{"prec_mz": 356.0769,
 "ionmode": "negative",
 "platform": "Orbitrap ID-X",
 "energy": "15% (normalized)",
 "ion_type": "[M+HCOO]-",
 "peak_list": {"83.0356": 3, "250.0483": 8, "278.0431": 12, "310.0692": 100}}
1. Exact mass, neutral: 311.0785
2. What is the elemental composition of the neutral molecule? C12H14ClN5O3
3. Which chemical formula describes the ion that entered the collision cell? C13H15ClN5O5-
4. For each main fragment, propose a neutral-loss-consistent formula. 83.0356 C2H3N4-
5. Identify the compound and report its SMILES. COc1cc(CNc2ncn[nH]2)cc(Cl)c1OCC(N)=O
